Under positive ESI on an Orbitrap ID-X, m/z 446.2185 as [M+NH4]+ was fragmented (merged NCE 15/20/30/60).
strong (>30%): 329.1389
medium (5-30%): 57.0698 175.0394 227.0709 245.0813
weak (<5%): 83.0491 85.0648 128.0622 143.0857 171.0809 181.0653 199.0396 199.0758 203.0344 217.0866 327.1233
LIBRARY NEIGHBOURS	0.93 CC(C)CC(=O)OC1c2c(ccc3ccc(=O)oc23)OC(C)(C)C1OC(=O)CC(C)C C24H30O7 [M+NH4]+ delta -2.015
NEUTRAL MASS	428.1835
CANDIDATE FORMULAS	C19H31F3O5S (+0.6 ppm), C22H28ClF3N2O (+1.0 ppm), C17H28N6O5S (+1.1 ppm), C20H24F4N4O2 (+2.7 ppm), C24H28O7 (+2.7 ppm); 75 CHNOPSFCl formulas within 5 ppm
FORMULA	C24H28O7
FRAGMENTS	329.1389 C19H21O5+, 245.0813 C14H13O4+, 227.0709 C14H11O3+, 217.0866 C13H13O3+, 199.0758 C13H11O2+, 175.0394 C10H7O3+, 57.0698 C4H9+
DIAGNOSTIC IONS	57.0698 = butyl cation
CLASS	Phenylpropanoids and polyketides > Coumarins and derivatives > Pyranocoumarins
GROUPS	ester, benzene ring
SMILES	c12oc(=O)ccc1ccc1c2C(OC(=O)C=C(C)C)C(OC(=O)CC(C)C)C(C)(C)O1
NAME	[8,8-dimethyl-10-(3-methylbut-2-enoyloxy)-2-oxo-9,10-dihydropyrano[2,3-f]chromen-9-yl] 3-methylbutanoate
